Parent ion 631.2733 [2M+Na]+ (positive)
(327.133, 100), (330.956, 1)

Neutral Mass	304.1423
Formula	C16H20N2O4
Rdbe	8
Instrument	Bruker timsTOF Pro 2
Collision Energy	20 eV
Ccs	232.4
